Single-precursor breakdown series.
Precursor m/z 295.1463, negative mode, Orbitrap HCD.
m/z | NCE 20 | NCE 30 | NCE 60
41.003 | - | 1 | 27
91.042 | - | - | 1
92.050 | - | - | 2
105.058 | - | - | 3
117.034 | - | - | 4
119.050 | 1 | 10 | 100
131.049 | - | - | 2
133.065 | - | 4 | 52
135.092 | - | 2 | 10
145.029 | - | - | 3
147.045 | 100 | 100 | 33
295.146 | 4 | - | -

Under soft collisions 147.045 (C9H7O2-) leads; under hard collisions 119.050 (C8H7O-) leads.
ADDUCT	[M-H]-
FRAGMENTS	147.045 C9H7O2-; 133.065 C9H9O-; 119.050 C8H7O-; 41.003 C2HO-
FORMULA	C18H20N2O2
SMILES	c1c(CNC)cccc1NC(=O)C1COc2ccccc2C1
